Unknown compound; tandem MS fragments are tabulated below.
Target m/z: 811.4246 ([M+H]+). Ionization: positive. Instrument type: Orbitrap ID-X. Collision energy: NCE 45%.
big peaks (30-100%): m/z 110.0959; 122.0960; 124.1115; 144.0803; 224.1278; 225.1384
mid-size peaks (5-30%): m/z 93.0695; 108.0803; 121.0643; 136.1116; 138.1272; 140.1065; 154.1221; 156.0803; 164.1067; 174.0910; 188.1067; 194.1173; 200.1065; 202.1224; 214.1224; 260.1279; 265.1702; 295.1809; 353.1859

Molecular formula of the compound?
C46H58N4O9
Functional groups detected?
ester, alcohol, methoxy, tertiary amine, aniline nitrogen, benzene ring, indole
Best-matching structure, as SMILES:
C1(C(=O)OC)(c2cc3c(cc2OC)N(C)C2C(O)(C(=O)OC)C(OC(C)=O)C4(CC)C=CCN5CCC32C54)CC2CN(CCc3c1[nH]c1ccccc31)CC(O)(CC)C2
Title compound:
vinblastine
